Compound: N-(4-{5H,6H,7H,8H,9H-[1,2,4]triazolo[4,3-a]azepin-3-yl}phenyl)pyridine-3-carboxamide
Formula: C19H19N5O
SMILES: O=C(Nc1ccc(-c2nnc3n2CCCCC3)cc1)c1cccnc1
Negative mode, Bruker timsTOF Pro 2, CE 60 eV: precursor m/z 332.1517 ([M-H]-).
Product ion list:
INTENSE (over 30%): 78.034 [C5H4N-]	222.067 [C13H8N3O-]	143.025
MODERATE (5 to 30%): 198.055 [C10H6N4O-]	204.056	253.111 [C14H13N4O-]	211.063 [C11H7N4O-]	116.040
